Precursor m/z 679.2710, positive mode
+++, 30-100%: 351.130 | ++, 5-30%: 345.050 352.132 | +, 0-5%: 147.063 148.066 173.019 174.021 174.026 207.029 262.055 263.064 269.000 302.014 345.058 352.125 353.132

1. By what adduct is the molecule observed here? [2M+Na]+
2. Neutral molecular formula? C16H19F3N2O2
3. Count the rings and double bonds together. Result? 7
4. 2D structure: O=C(NCC(F)(F)F)C1CCCN(C(=O)Cc2ccccc2)C1
5. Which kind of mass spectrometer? Bruker timsTOF Pro 2
6. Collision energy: 60 eV
7. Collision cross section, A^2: 242.1
